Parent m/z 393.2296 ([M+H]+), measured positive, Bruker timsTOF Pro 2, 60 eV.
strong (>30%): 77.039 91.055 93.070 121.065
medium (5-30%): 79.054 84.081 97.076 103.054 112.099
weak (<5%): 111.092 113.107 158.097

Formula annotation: C23H28N4O2. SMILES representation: Cc1ccc(-c2noc(C(C)N3CCN(Cc4ccc(CO)cc4)CC3)n2)cc1.
